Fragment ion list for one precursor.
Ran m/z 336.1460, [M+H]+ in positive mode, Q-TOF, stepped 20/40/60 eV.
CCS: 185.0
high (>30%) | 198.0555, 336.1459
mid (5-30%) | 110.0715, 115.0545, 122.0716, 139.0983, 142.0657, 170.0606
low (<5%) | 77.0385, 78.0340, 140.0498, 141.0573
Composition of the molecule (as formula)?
C18H17N5O2
Structural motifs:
amide; benzene ring; pyridine
Candidate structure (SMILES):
O=C(NCc1nnc2n1CCC2)c1cccnc1Oc1ccccc1
